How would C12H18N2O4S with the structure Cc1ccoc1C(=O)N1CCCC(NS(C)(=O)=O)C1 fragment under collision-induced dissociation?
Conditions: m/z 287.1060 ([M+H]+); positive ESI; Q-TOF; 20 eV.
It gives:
84.081; 3
109.029; 100
127.087; 41
192.103; 39
205.065; 61
207.061; 4
287.106; 87
